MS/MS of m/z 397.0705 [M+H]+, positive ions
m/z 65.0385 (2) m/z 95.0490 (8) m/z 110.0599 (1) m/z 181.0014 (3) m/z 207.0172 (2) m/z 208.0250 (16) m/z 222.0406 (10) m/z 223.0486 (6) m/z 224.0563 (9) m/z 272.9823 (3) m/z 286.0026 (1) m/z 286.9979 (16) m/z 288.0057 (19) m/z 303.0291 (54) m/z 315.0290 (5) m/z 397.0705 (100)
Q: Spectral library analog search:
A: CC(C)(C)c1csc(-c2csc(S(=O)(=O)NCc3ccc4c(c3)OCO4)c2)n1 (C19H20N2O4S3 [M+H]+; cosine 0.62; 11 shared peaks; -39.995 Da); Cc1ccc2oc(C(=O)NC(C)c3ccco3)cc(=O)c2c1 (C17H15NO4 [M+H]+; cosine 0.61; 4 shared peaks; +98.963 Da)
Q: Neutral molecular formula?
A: C17H20N2O3S3
Q: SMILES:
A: Cc1ccc(CNS(=O)(=O)c2cc(-c3nc(C(C)(C)C)cs3)cs2)o1
Q: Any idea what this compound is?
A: 4-(4-tert-butyl-1,3-thiazol-2-yl)-N-[(5-methylfuran-2-yl)methyl]thiophene-2-sulfonamide
Q: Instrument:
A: Orbitrap ID-X, MSn scans merged into one pseudo-MS2
Q: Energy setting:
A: merged NCE 15/20/30/40/60
